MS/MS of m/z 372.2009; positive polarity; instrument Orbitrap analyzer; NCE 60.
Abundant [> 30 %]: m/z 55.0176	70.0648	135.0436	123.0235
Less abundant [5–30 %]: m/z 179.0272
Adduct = [M+Na]+
Neutral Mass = 349.2114
Candidate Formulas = C17H27N5O3 (+0.8 ppm), C14H28FN5O4 (-2.4 ppm), C16H32ClN3O3 (-4.4 ppm); 10 CHNOPSFCl formulas within 5 ppm
Formula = C17H27N5O3
Precursor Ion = C17H27N5NaO3+
Smiles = O=C(NCc1c(CC)c(CC)n[nH]c1=O)N1CCCN(C(C)=O)CC1
